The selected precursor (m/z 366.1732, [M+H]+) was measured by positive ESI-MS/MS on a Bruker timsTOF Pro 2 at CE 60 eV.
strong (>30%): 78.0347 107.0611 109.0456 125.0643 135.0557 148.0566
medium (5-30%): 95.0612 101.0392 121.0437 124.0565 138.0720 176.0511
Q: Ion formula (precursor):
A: C20H21FN5O+
Q: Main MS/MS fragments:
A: 135.0557 C7H7N2O+; 109.0456 C7H6F+
Q: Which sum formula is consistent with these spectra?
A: C20H20FN5O
Q: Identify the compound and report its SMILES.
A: n1ccccc1N(C(=O)c1cn(-c2ccc(F)cc2C)nn1)C1CCCC1
Q: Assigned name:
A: N-cyclopentyl-1-(4-fluoro-2-methylphenyl)-N-(pyridin-2-yl)-1H-1,2,3-triazole-4-carboxamide
